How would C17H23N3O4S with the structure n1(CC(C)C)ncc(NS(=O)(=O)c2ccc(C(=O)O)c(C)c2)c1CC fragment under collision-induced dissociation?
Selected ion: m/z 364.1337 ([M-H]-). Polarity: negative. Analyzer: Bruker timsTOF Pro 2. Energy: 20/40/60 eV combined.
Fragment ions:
364.1336 (100), 320.1438 (32), 199.1116 (11), 155.0166 (30), 154.0096 (24), 135.0450 (17), 90.0469 (13)
